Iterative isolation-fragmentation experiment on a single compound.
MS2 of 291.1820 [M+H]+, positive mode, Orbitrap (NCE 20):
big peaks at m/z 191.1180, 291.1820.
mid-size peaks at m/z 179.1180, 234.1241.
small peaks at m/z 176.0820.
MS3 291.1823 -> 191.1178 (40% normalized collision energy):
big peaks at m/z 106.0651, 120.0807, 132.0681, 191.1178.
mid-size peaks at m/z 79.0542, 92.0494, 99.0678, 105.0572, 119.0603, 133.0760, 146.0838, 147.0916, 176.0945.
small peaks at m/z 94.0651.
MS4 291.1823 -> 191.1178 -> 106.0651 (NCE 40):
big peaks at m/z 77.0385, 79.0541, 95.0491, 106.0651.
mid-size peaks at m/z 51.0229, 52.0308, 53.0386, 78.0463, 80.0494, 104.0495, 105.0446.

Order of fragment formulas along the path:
C15H23N4O2+ -(C4H8N2O)-> C11H15N2O+
Q: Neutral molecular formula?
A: C15H22N4O2
Q: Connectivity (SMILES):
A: CC1CN(c2ccc(CNC(=O)NC3CC3)cn2)CCO1
